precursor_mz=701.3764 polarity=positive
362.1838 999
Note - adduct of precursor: [2M+Na]+
Which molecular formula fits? C20H25N3O2
Which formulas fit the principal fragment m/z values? 362.1838 C20H25N3NaO2+
Which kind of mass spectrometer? Bruker timsTOF Pro 2
Collision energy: stepped 20/40/60 eV
Collision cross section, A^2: 262.8
